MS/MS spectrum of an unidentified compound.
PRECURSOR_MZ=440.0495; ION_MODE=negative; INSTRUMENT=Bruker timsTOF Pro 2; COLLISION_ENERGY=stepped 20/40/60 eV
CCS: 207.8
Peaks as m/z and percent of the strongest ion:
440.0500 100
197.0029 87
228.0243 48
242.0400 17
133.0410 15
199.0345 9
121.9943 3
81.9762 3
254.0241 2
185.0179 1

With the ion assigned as [M-H]-, the free molecule has mass 440.0495 + 1.0073 = 441.0568.
318 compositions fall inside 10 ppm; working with C19H15N5O4S2 (+0.5 ppm; RDBE 15).
Major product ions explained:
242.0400 C12H8N3OS-, loss of C7H6N2O3S
228.0243 C11H6N3OS-, loss of C8H8N2O3S
197.0029 C7H5N2O3S-, loss of C12H9N3OS
Parts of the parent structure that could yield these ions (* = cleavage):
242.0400 *Cn1cnc2c(-c3ccccc3)nsc2c1=O
228.0243 *n1cnc2c(-c3ccccc3)nsc2c1=O
197.0029 *C(=O)Nc1cccc(S(N)(=O)=O)c1
These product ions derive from NS(=O)(=O)c1cccc(NC(=O)Cn2cnc3c(-c4ccccc4)nsc3c2=O)c1, molecular formula C19H15N5O4S2.
